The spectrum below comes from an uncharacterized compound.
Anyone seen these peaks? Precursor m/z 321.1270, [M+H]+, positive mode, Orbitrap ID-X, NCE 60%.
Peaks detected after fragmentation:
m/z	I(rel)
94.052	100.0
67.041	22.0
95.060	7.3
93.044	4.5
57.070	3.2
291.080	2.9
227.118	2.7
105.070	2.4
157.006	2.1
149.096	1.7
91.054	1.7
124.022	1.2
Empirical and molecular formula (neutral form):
C16H20N2O3S
What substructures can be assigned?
methoxy; aniline nitrogen; sulfonamide; benzene ring; pyridine
Elucidated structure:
COc1ccc(C(C)(C)C)cc1S(=O)(=O)Nc1cccnc1
